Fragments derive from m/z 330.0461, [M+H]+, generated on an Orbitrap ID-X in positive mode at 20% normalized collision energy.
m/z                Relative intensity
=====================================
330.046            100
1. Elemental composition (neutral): C16H12ClN3OS
